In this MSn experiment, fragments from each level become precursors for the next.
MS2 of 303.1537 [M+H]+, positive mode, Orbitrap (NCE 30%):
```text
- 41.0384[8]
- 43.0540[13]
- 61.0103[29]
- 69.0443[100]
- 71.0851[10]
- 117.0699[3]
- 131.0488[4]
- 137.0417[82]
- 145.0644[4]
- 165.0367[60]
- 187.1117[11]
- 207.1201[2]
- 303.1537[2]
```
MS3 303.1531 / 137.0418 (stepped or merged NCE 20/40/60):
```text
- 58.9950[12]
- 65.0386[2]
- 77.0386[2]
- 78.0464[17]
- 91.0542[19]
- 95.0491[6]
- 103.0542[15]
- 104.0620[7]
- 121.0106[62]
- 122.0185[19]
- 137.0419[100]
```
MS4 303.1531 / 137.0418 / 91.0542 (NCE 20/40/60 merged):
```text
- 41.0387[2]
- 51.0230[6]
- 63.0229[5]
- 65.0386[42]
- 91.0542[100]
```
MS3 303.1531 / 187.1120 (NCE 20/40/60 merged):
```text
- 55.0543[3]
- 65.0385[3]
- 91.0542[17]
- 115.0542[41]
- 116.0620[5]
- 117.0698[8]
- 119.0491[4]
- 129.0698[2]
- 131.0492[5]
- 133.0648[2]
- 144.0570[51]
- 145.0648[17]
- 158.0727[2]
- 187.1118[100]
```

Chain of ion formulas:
C17H23N2OS+, minus C9H14N2O gives C8H9S+, minus CH2S gives C7H7+
C17H23N2OS+, minus C4H8N2S gives C13H15O+
FORMULA: C17H22N2OS
CLASS: Phenol ethers
SMILES: CSC=C(c1ccccc1OCCCCC)n1ccnc1
NAME: Neticonazole
